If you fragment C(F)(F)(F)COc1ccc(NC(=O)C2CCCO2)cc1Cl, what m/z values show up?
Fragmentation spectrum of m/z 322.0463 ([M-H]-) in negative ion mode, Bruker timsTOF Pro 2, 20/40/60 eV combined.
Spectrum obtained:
strong (>30%): 167.986 [C7H3ClNO2-] 239.036 [C11H10ClNO3-]
medium (5-30%): 132.009 [C7H2NO2-] 322.047 [C13H12ClF3NO3-]
